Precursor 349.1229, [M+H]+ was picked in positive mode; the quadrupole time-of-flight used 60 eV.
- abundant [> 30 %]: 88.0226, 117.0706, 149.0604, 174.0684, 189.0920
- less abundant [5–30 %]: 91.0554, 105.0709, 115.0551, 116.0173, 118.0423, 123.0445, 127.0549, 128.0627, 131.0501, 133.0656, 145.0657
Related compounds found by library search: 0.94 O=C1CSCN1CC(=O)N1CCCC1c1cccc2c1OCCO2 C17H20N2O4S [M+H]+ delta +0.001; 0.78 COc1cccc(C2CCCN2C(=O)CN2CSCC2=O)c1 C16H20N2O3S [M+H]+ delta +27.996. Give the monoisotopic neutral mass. 348.1144. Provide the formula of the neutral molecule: C17H20N2O4S. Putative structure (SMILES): O=C1CSCN1CC(=O)N1CCCC1c1ccc2c(c1)OCCO2. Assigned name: 3-{2-[2-(2,3-dihydro-1,4-benzodioxin-6-yl)pyrrolidin-1-yl]-2-oxoethyl}-1,3-thiazolidin-4-one.
